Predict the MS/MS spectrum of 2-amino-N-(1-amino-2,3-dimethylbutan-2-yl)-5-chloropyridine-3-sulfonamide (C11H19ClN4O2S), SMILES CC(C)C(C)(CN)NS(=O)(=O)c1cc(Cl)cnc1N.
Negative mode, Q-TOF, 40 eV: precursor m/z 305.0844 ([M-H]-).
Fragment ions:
"Product m/z","RA","ion"
"124.9908","3","C5H2ClN2-"
"127.0063","82","C5H4ClN2-"
"141.0090","3",""
"141.0229","2",""
"141.9936","5",""
"190.9689","100","C5H4ClN2O2S-"
"205.9796","8","C5H5ClN3O2S-"
"305.0854","19","C11H18ClN4O2S-"
